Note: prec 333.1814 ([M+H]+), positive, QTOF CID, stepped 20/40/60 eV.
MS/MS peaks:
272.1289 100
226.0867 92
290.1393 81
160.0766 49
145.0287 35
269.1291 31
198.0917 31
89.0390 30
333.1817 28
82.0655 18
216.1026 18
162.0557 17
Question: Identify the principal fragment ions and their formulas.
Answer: 290.1393 C16H20NO4+; 272.1289 C16H18NO3+; 269.1291 C16H17N2O2+; 226.0867 C14H12NO2+; 198.0917 C13H12NO+; 160.0766 C10H10NO+; 145.0287 C9H5O2+; 89.0390 C7H5+
Question: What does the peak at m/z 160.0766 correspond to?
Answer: C10H10NO+
Question: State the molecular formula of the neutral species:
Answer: C18H24N2O4
Question: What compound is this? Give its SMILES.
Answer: C1(=O)c2ccccc2C(C(=O)NCC2(O)CC(OCC)C2)CN1C
